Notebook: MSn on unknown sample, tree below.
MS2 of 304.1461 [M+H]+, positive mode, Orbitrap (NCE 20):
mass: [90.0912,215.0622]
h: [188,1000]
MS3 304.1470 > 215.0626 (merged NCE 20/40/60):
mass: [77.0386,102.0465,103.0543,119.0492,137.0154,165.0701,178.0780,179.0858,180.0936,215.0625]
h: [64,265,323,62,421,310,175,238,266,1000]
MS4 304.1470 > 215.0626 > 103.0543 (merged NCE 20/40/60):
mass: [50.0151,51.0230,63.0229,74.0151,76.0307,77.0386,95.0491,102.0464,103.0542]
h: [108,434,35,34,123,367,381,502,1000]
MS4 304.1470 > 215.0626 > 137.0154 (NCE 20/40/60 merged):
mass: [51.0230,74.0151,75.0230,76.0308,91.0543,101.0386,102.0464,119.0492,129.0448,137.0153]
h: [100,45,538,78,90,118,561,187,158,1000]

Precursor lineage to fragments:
C18H23ClNO+ -(C4H11NO)-> C14H12Cl+ -(C6H5Cl)-> C8H7+
C18H23ClNO+ -(C4H11NO)-> C14H12Cl+ -(C6H6)-> C8H6Cl+
Formula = C18H22ClNO
Smiles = C(C)(OCCN(C)C)(c1ccccc1)c1ccc(Cl)cc1
Name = Chlorphenoxamine
